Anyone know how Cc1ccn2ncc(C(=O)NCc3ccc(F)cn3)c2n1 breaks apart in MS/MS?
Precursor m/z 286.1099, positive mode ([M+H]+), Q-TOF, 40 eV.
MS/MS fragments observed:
**TALL** 160.0509 [C8H6N3O+]
**MEDIUM** 105.0454 132.0562 [C7H6N3+]
CCS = 163.4
